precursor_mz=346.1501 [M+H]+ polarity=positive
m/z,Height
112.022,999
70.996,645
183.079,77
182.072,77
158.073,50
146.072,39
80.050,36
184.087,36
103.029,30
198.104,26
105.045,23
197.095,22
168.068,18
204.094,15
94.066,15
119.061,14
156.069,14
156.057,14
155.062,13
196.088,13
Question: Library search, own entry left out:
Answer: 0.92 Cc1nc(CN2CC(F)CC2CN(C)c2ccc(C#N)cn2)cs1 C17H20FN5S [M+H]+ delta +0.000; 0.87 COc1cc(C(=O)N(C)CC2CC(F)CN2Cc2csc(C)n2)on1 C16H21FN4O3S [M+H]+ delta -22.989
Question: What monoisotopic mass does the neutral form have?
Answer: 345.1423
Question: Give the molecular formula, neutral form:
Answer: C17H20FN5S
Question: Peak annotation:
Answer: 183.079 C11H9N3+, 182.072 C11H8N3+, 158.073 C9H8N3+, 146.072 C8H8N3+, 112.022 C5H6NS+
Question: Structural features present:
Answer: tertiary amine; nitrile; pyridine; pyrrolidine; thiazole
Question: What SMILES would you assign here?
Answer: Cc1nc(CN2CC(F)CC2CN(C)c2ncccc2C#N)cs1
Question: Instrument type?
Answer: Bruker timsTOF Pro 2
Question: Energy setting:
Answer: 60 eV
Question: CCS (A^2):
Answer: 176.4
